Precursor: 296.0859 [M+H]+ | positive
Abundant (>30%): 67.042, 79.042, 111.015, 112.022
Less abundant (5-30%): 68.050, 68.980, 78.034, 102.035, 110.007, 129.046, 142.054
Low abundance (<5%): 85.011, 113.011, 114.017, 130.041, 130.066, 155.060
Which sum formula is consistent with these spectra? C16H13N3OS
Give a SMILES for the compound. N#Cc1ccc(N2CCC(Sc3ccncc3)C2=O)cc1
MS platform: Bruker timsTOF Pro 2
Energy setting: 60 eV
CCS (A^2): 177.8
